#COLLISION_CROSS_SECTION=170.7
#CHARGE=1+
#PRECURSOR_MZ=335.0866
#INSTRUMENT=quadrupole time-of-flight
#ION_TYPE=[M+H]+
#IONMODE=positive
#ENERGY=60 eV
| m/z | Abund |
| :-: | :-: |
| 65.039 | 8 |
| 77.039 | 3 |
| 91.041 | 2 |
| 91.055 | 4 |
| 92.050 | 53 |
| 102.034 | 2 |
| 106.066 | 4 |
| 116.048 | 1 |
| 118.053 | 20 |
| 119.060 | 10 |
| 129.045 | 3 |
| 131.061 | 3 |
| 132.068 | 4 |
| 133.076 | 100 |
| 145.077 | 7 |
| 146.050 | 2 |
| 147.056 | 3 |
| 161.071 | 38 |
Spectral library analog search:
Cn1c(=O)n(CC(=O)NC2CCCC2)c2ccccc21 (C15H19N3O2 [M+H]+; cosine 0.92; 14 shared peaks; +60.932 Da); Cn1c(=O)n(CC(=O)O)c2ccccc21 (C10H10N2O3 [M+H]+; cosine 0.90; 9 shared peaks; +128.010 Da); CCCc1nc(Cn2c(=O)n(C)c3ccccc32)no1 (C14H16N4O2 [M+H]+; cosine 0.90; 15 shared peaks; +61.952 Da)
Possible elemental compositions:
C9H21ClFN4O2PS (-0.6 ppm), C16H13ClF2N4 (-1.1 ppm), C16H15FN2O3S (+1.7 ppm), C9H19ClN2O9 (+4.2 ppm), C16H12F2N2O4 (+8.4 ppm); 99 CHNOPSFCl formulas within 10 ppm
Elemental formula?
C16H15FN2O3S
Key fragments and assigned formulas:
161.071 C9H9N2O+, 133.076 C8H9N2+, 92.050 C6H6N+
Which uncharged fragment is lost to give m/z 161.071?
C7H7FO2S
Diagnostic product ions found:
77.039 = phenyl
Predicted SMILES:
Cc1cc(S(=O)(=O)N2CC(=O)N(C)c3ccccc32)ccc1F
